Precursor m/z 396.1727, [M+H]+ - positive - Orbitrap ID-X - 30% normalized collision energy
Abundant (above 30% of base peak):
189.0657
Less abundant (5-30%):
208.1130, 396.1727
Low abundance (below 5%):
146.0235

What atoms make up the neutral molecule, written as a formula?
C22H22FN3O3
Structure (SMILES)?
O=C(c1ccc(F)cc1)C1CCN(CCn2c(=O)[nH]c3ccccc3c2=O)CC1
State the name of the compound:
Ketanserin
